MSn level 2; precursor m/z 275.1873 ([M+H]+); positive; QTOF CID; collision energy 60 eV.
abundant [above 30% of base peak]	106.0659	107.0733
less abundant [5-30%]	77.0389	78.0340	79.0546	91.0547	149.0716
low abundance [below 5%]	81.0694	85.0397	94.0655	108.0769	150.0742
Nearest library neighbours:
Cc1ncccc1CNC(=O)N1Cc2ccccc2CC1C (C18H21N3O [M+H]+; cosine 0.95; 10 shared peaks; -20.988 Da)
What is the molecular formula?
C15H22N4O
Identify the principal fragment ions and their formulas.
149.0716 C8H9N2O+; 107.0733 C7H9N+; 106.0659 C7H8N+; 79.0546 C6H7+; 77.0389 C6H5+
Top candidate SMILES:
Cc1ncccc1CNC(=O)N1CC(N)C2(CCC2)C1
